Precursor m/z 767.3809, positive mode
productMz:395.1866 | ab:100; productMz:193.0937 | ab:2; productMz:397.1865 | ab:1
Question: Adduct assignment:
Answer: [2M+Na]+
Question: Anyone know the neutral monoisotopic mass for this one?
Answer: 372.1962
Question: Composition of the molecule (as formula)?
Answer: C20H25FN4O2
Question: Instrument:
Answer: Bruker timsTOF Pro 2
Question: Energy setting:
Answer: 40 eV
Question: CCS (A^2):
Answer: 271.7
